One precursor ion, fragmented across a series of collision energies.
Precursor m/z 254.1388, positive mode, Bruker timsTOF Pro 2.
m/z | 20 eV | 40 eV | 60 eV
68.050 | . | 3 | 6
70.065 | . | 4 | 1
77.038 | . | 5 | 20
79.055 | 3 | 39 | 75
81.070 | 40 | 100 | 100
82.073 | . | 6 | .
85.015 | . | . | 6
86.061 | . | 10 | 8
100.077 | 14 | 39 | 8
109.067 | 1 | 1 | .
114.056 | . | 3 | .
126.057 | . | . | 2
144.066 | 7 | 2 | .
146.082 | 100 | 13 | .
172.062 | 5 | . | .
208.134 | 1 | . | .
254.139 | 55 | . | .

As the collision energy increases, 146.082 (C6H12NO3+) gives way to 81.070 (C6H9+) as the dominant ion.
Adduct: [M+H]+
Fragments: 146.082 C6H12NO3+, 100.077 C5H10NO+, 81.070 C6H9+, 79.055 C6H7+, 77.038 C6H5+
Formula: C13H19NO4
Smiles: COC1(C(=O)O)CCN(C(=O)C2CC3CC3C2)C1
